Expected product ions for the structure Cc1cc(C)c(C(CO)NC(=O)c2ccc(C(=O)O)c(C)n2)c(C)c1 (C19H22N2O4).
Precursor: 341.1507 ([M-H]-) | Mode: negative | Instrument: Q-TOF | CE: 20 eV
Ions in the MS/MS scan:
intense: [297.161 [C18H21N2O2-]]
moderate: [135.056 [C7H7N2O-] / 267.150 [C17H19N2O-] / 341.150 [C19H21N2O4-]]
CCS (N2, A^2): 208.1
